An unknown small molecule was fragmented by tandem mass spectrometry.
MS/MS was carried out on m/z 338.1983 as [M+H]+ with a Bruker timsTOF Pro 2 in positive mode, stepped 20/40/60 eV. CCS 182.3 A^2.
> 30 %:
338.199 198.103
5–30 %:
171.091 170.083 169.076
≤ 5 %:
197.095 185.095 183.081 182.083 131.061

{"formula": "C19H23N5O", "smiles": "CCN(CC(C)C#N)C(=O)CNc1ccc(-c2nccc(C)n2)cc1", "name": "N-(2-cyano-2-methylethyl)-N-ethyl-2-{[4-(4-methylpyrimidin-2-yl)phenyl]amino}acetamide"}
